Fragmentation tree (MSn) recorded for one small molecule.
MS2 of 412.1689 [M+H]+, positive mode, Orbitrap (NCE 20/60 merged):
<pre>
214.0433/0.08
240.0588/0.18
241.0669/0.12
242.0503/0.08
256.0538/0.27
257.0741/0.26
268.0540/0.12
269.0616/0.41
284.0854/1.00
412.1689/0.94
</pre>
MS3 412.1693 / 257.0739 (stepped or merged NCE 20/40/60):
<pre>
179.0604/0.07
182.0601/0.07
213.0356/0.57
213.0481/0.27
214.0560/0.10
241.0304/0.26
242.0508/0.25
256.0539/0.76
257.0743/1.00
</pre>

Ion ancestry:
C22H26N3O3S+, minus C8H13NO2 gives C14H13N2OS+
MolecularFormula: C22H25N3O3S. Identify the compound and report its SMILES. COc1ccc(-c2csc3ncnc(N4CCOCC5(CCOCC5)C4)c23)cc1.
